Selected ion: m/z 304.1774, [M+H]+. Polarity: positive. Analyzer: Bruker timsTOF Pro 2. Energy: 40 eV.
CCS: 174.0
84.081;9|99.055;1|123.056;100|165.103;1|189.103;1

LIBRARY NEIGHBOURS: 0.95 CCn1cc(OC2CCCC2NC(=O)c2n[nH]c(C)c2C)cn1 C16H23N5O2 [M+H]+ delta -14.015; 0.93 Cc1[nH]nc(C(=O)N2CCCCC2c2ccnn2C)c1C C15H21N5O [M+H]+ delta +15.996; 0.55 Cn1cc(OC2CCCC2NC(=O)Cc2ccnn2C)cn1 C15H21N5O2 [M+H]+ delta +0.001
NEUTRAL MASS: 303.1695
CANDIDATE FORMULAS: C15H21N5O2 (+2.0 ppm), C12H25ClF3N3 (+4.0 ppm), C10H19F2N9 (-10.0 ppm); 14 CHNOPSFCl formulas within 10 ppm
FORMULA: C15H21N5O2
SMILES: Cc1[nH]nc(C(=O)NC2CCCC2Oc2cnn(C)c2)c1C
